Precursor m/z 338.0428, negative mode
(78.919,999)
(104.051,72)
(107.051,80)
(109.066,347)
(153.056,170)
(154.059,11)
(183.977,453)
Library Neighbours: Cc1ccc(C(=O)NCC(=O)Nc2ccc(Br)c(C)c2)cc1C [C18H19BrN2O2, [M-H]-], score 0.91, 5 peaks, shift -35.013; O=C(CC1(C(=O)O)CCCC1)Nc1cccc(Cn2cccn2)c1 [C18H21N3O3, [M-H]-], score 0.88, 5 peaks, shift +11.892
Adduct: [M-H]-
Formula: C15H18BrNO3
Fragments: 183.977 C7H7BrN-; 153.056 C8H9O3-; 109.066 C7H9O-; 107.051 C7H7O-; 104.051 C7H6N-; 78.919 Br-
Diagnostic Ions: 78.919 = bromide
Rdbe: 7
Smiles: C1CCCC1(CC(=O)Nc1ccc(C)cc1Br)C(=O)O
Instrument: Bruker timsTOF Pro 2
Collision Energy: 40 eV
Ccs: 172.0
